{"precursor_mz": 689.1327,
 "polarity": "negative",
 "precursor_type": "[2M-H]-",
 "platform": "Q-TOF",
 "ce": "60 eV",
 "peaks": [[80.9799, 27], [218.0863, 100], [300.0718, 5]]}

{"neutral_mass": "345.0705", "formula": "C14H19NO5S2", "fragments": "218.0863 C9H16NO3S-; 80.9799 C4HS-", "groups": "carboxylic acid, sulfonamide, thiophene", "name": "5-{[cyclopropyl(oxan-2-yl)methyl]sulfamoyl}thiophene-3-carboxylic acid", "smiles": "OC(=O)c1csc(S(=O)(=O)NC(C2CC2)C2CCCCO2)c1"}
